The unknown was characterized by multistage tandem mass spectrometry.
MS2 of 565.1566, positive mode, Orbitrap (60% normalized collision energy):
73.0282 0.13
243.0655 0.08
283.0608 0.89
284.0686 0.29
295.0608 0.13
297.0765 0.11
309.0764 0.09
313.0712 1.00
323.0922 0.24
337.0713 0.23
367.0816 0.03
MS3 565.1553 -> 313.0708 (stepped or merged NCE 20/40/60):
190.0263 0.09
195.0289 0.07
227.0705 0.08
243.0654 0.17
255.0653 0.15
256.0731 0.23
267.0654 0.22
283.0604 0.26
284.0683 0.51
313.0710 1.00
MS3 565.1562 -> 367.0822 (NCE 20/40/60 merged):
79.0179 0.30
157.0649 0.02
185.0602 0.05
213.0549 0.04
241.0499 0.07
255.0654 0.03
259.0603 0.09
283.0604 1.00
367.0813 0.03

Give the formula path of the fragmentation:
C26H29O14+ -(C9H16O8)-> C17H13O6+
C26H29O14+ -(C6H14O7)-> C20H15O7+
{"adduct": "[M+H]+", "formula": "C26H28O14", "smiles": "c1(-c2coc3c(C4OC(CO)C(O)C(OC5OCC(O)C(O)C5O)C4O)c(O)cc(O)c3c2=O)ccc(O)cc1"}
